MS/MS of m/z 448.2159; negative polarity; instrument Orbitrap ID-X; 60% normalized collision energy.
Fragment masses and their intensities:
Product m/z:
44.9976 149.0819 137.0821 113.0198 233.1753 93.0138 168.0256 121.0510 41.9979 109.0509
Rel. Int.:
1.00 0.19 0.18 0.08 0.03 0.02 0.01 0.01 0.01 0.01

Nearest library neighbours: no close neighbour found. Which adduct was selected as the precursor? [M+HCOO]-. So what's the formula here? C21H27F2N5O. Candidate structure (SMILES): c1c(F)cc(F)cc1CNC(=O)CCC1CCCN(c2cc(NCC)ncn2)C1.
